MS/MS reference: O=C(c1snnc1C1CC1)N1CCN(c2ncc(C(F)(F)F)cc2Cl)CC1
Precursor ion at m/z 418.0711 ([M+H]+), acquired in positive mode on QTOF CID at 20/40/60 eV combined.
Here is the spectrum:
	moz 97.0113; rel_int 136
	moz 125.0062; rel_int 66
	moz 179.9829; rel_int 188
	moz 196.0146; rel_int 92
	moz 197.0105; rel_int 66
	moz 206.9935; rel_int 37
	moz 209.0095; rel_int 45
	moz 221.0097; rel_int 101
	moz 222.0067; rel_int 36
	moz 223.0253; rel_int 381
	moz 235.0257; rel_int 38
	moz 249.0408; rel_int 217
	moz 250.0360; rel_int 483
	moz 264.0519; rel_int 61
	moz 292.0465; rel_int 286
	moz 418.0713; rel_int 1000
